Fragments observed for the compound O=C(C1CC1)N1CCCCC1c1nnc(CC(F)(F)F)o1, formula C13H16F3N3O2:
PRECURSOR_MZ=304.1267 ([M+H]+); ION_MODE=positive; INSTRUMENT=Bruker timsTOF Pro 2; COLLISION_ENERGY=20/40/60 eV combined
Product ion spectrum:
84.081	999	C5H10N+
152.108	388
69.034	87	C4H5O+
236.101	39	C9H13F3N3O+
304.128	26	C13H17F3N3O2+
Ion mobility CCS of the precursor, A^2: 163.3
